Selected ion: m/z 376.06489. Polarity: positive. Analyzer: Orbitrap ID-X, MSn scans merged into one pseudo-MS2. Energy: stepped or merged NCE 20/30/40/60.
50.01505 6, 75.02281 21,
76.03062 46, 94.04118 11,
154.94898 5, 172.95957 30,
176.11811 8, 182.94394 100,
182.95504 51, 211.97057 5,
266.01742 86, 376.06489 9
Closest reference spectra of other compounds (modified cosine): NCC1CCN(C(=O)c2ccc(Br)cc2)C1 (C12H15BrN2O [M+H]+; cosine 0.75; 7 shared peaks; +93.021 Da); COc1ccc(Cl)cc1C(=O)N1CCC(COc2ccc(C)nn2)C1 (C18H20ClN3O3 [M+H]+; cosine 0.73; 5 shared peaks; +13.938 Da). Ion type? [M+H]+. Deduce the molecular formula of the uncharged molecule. C17H18BrN3O2. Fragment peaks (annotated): 266.01742 C12H13BrNO+; 182.94394 C7H4BrO+; 76.03062 C6H4+. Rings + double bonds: 10. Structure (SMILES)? Cc1ccc(OCC2CCN(C(=O)c3cccc(Br)c3)C2)nn1.
